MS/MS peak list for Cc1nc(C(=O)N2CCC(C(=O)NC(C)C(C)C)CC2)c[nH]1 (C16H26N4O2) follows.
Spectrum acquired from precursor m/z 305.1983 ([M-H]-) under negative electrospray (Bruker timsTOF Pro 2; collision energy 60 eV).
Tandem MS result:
|m/e|Intensity|label|
|:-:|:-:|:-:|
|80.038|9|C4H4N2-|
|81.046|100|C4H5N2-|
|106.043|11|C5H4N3-|
|124.050|4||
|127.088|17|C6H11N2O-|
|134.071|2|C7H8N3-|
|195.151|11|C11H19N2O-|
|197.166|15|C11H21N2O-|
Ion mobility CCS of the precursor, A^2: 171.0
